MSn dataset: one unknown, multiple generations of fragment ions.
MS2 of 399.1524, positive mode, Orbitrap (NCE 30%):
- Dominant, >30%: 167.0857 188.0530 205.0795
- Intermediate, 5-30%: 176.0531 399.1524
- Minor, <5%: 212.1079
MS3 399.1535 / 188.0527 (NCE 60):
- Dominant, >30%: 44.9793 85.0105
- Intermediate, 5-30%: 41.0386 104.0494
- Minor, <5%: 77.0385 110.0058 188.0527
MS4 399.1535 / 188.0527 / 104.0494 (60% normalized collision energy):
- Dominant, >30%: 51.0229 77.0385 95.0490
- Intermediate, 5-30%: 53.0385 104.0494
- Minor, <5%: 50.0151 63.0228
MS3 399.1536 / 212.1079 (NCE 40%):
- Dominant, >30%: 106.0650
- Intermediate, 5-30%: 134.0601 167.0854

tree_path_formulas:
C25H23N2OS+, minus C14H13NO gives C11H10NS+, minus C4H4S gives C7H6N+
C25H23N2OS+, minus C11H9NS gives C14H14NO+
Fragmented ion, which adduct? [M+H]+. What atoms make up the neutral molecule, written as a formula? C25H22N2OS. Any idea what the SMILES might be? c1ccccc1C(C(=O)NCCc1csc(-c2ccccc2)n1)c1ccccc1. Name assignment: 2,2-diphenyl-N-[2-(2-phenyl-1,3-thiazol-4-yl)ethyl]acetamide.
